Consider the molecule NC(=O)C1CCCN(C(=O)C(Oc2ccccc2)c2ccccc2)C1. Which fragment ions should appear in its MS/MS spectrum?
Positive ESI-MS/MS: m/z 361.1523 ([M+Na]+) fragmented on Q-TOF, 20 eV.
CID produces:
Large, 30-100% | 268.118 [C14H17N2NaO2+], 361.152 [C20H22N2NaO3+]
Medium, 5-30% | 149.069 [C6H10N2NaO+], 151.085 [C6H12N2NaO+], 267.113 [C16H15N2O2+]
Small, 0-5% | 233.058 [C14H10NaO2+], 343.140 [C20H20N2NaO2+]
Collision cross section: 181.1
